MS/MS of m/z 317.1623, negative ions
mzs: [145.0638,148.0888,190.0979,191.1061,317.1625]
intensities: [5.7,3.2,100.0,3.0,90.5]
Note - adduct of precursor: [M-H]-. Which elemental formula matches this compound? C16H22N4O3. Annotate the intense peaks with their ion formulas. 148.0888 C8H10N3-. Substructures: amide, pyrazole. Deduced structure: CCC(C)c1cc(C(=O)NC2CCOC2c2cnn(C)c2)on1. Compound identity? 3-(butan-2-yl)-N-[(2R,3S)-2-(1-methyl-1H-pyrazol-4-yl)oxolan-3-yl]-1,2-oxazole-5-carboxamide. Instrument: Bruker timsTOF Pro 2. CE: 20 eV. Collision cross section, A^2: 187.2.
